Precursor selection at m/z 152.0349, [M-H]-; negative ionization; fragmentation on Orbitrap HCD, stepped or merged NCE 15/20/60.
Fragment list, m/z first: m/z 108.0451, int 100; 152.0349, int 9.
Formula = C7H7NO3
Fragments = 108.0451 C6H6NO-
Neutral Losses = CO2 (carbon dioxide) to 108.0451
Smiles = O=C(O)Cn1ccccc1=O
